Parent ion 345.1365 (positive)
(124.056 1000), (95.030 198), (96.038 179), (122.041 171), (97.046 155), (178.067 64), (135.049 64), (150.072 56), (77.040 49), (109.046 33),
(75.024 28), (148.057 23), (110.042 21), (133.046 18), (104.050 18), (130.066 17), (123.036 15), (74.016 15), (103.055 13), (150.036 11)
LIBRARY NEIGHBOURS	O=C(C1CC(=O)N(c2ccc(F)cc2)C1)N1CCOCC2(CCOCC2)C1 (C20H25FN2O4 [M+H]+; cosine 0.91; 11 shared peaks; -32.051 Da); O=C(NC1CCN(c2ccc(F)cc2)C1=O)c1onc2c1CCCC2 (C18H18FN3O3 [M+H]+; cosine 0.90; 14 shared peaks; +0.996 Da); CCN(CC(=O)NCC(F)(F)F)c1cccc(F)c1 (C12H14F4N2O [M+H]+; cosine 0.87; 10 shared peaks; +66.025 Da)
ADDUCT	[M+H]+
CANDIDATE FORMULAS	C17H17FN4O3 (+2.2 ppm), C14H21ClF4N2O (+4.0 ppm), C12H26ClFN4S2 (+6.0 ppm); 71 CHNOPSFCl formulas within 10 ppm
FORMULA	C17H17FN4O3
DIAGNOSTIC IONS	109.046 = fluorobenzyl
SMILES	O=C(NCc1nc(C2CC2)no1)C1CC(=O)N(c2ccc(F)cc2)C1
INSTRUMENT	Bruker timsTOF Pro 2
COLLISION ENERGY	60 eV
CCS	178.7
